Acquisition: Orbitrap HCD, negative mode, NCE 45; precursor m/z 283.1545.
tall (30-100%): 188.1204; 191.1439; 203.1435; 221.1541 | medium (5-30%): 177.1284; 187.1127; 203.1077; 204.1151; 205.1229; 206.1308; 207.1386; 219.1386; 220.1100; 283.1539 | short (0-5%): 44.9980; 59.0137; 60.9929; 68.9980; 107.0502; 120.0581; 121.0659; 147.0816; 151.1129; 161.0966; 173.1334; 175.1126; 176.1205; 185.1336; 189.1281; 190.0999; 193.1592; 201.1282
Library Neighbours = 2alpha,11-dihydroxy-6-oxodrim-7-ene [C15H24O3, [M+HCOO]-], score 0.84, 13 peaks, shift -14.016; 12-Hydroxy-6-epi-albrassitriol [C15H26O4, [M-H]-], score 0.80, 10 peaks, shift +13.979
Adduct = [M-H]-
Candidate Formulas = C13H26F2O2S (-1.3 ppm), C15H24O5 (-2.1 ppm), C8H24N6O3S (-4.5 ppm); 9 CHNOPSFCl formulas within 5 ppm
Formula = C15H24O5
Class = Hydroxy acids and derivatives / Alpha hydroxy acids and derivatives
Smiles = CC1(C)CCCC2(C)C1C(O)C=C(CO)C2(O)C(=O)O
